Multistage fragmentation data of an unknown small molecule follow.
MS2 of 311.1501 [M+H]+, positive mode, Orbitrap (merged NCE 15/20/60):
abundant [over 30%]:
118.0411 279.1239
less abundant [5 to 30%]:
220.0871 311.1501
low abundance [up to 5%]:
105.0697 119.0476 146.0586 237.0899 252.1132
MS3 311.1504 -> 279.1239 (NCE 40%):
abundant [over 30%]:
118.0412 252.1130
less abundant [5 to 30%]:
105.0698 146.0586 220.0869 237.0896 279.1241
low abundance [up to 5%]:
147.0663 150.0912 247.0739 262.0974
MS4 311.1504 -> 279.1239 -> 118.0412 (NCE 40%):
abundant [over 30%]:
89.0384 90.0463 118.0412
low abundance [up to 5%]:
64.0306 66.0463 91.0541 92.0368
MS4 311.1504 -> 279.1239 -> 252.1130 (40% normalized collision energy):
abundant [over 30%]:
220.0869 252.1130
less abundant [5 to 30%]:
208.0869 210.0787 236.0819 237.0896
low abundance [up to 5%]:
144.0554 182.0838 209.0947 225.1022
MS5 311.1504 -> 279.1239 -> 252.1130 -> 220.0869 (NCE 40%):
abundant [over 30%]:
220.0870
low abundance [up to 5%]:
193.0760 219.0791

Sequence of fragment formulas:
C17H19N4O2+ -(CH4O)-> C16H15N4O+ -(C8H9N4)-> C8H6O+
C17H19N4O2+ -(CH4O)-> C16H15N4O+ -(CHN)-> C15H14N3O+ -(CH4O)-> C14H10N3+
Formula: C17H18N4O2
Smiles: COc1ccccc1C(CNc1ncnc2cnccc12)OC
